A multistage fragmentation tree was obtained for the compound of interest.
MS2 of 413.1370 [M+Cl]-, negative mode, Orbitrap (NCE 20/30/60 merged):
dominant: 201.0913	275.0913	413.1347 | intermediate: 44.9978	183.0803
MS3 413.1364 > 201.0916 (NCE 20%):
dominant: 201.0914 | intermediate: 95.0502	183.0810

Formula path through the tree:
C20H26ClO7- -(C7H13ClO5)-> C13H13O2-
Formula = C20H26O7
Smiles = C=C1C(=O)OC2C=C(CO)CCC=C(C=O)C(O)C(OC(=O)C(C)CC)C12
Reported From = Lecocarpus pinnatifidus, Acanthospermum hispidum
